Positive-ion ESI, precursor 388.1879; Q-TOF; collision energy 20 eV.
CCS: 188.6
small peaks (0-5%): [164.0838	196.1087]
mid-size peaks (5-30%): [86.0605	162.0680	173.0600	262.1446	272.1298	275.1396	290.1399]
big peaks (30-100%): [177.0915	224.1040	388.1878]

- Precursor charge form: [M+H]+
- How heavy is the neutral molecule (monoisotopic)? 387.1794
- Deduce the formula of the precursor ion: C20H26N3O5+
- Label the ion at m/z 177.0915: C11H13O2+
- How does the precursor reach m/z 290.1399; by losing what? C4H6N2O
- What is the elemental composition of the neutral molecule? C20H25N3O5
- IHD? 10
- Compound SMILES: CC=Cc1ccc(OCC(=O)N2CC(O)CC2c2nnc(CC)o2)c(OC)c1
